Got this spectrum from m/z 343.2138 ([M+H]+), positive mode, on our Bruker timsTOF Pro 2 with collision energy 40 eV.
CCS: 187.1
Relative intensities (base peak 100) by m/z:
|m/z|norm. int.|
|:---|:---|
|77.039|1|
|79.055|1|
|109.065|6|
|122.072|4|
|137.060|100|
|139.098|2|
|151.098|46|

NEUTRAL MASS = 342.2056
FORMULA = C19H26N4O2
FRAGMENTS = 151.098 C7H11N4+, 137.060 C8H9O2+, 109.065 C7H9O+
NAME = N2-{[2-(cyclopentyloxy)-4-methoxyphenyl]methyl}-N4,N4-dimethylpyrimidine-2,4-diamine
SMILES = COc1ccc(CNc2nccc(N(C)C)n2)c(OC2CCCC2)c1
